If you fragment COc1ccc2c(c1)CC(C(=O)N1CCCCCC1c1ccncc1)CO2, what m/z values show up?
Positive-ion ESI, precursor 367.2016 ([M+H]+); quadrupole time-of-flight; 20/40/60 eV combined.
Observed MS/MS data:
80.049=12 [C5H6N+] 84.081=4 [C5H10N+] 93.058=3 [C6H7N+] 98.097=8 [C6H12N+] 106.066=6 [C7H8N+] 132.081=3 [C9H10N+] 133.078=4 [C8H9N2+] 135.081=7 [C9H11O+] 160.112=6 [C11H14N+] 163.076=12 [C10H11O2+] 175.124=9 [C11H15N2+] 176.131=12 [C11H16N2+] 177.138=11 [C11H17N2+] 203.118=4 [C12H15N2O+] 231.149=9 [C14H19N2O+] 367.203=100 [C22H27N2O3+]
